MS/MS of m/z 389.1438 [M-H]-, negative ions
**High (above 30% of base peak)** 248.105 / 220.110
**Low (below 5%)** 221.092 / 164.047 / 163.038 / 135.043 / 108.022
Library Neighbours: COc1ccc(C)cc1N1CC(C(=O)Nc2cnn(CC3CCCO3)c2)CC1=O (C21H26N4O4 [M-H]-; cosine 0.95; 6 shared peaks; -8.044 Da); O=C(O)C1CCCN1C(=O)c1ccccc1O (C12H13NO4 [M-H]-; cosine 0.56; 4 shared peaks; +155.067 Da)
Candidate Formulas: C19H20F2N4O3 (+1.9 ppm), C18H25ClF2N2O3 (-2.8 ppm), C15H19FN10S (+3.0 ppm); 124 CHNOPSFCl formulas within 10 ppm
Formula: C19H20F2N4O3
Precursor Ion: C19H19F2N4O3-
Smiles: c1c(NC(=O)C2CC(=O)N(c3ccc(F)cc3F)C2)cnn1CC1CCCO1
Name: 1-(2,4-difluorophenyl)-5-oxo-N-{1-[(oxolan-2-yl)methyl]-1H-pyrazol-4-yl}pyrrolidine-3-carboxamide
Instrument: Bruker timsTOF Pro 2
Collision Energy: 40 eV
Ccs: 199.6
